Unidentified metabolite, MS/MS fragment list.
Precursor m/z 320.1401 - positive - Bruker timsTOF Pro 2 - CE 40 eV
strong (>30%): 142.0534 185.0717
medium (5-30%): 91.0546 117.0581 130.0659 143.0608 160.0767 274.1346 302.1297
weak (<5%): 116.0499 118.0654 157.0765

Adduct [M+H]+ -> M = 320.1401 - 1.0073 = 319.1328 Da
10 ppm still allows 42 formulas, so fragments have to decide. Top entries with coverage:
C16H18FN3O3 -1.2 ppm, 88%
C10H19FN7O2P +2.0 ppm, 91%
C19H17N3O2 +2.3 ppm, 100%
C14H18ClN7 +5.0 ppm, 88%
C12H14FN9O +7.2 ppm, 88%
Record: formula C19H17N3O2; mass accuracy +2.3 ppm; RDBE 13; chosen by fragment support.
Annotated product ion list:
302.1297 C19H16N3O+, loss of water (H2O)
274.1346 C18H16N3+, loss of CH2O2
185.0717 C11H9N2O+, loss of C8H9NO
143.0608 C9H7N2+, loss of C10H11NO2
142.0534 C9H6N2+, loss of C10H12NO2
117.0581 C8H7N+, loss of C11H11N2O2
91.0546 C7H7+, loss of C12H11N3O2
Assign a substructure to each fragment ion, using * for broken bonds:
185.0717 *c1nn(-c2cccc(C)c2)ccc1=O
Compound: Cc1cccc(-n2ccc(=O)c(C(=O)Nc3ccccc3C)n2)c1; Formula: C19H17N3O2
